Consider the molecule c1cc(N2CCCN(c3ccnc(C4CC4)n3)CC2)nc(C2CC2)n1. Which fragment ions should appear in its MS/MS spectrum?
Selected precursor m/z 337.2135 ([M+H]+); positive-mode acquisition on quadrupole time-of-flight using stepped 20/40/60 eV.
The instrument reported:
LARGE, > 30 %: 148.087 [C8H10N3+], 176.119 [C10H14N3+], 337.215 [C19H25N6+]
MEDIUM, 5–30 %: 119.060 [C7H7N2+], 164.119 [C9H14N3+], 174.103 [C10H12N3+], 202.134 [C12H16N3+]
SMALL, ≤ 5 %: 162.103 [C9H12N3+]
